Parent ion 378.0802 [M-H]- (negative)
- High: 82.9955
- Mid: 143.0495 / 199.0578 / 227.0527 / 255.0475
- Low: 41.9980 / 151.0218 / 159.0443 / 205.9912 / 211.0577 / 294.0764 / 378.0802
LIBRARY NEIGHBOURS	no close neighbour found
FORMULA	C21H17NO4S
FRAGMENTS	255.0475 C15H11O2S-, 227.0527 C14H11OS-, 199.0578 C13H11S-, 143.0495 C10H7O-, 82.9955 C4H3S-
DIAGNOSTIC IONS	41.9980 = cyanate
SMILES	Cc1ccc(C(O)=C2C(=O)C(=O)N(Cc3ccco3)C2c2cccs2)cc1
INSTRUMENT	Orbitrap ID-X
COLLISION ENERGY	NCE 45%
